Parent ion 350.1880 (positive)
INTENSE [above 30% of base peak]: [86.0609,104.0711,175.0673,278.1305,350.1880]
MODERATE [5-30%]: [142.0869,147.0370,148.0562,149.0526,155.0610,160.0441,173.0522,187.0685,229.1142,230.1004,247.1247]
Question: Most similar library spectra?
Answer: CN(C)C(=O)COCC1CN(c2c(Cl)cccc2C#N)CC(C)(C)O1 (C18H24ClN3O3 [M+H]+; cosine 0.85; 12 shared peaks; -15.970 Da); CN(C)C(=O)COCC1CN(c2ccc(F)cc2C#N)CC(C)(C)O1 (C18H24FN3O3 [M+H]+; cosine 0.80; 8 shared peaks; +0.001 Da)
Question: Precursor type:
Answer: [M+H]+
Question: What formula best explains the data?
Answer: C18H24FN3O3
Question: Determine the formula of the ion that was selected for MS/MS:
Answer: C18H25FN3O3+
Question: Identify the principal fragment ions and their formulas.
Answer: 278.1305 C14H17FN3O2+, 175.0673 C10H8FN2+, 160.0441 C9H5FN2+, 104.0711 C4H10NO2+, 86.0609 C4H8NO+
Question: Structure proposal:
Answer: CN(C)C(=O)COCC1CN(c2cccc(F)c2C#N)CC(C)(C)O1
Question: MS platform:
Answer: Bruker timsTOF Pro 2
Question: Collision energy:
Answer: 20/40/60 eV combined
Question: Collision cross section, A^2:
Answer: 178.4
